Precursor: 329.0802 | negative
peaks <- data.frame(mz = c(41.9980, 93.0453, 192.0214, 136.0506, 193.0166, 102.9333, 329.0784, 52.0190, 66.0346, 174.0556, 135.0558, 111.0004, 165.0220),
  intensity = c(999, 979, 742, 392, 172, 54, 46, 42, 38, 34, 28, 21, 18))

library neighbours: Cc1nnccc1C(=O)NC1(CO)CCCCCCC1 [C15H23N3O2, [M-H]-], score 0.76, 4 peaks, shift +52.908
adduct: [M-H]-
formula: C16H15ClN4O2
groups: lactam; urea; benzene ring; pyridine; aryl chloride
smiles: O=C(Nc1cccnc1)NC1CC(=O)N(c2ccc(Cl)cc2)C1
instrument: Orbitrap ID-X, MSn scans merged into one pseudo-MS2
collision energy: stepped or merged NCE 15/20/40/60
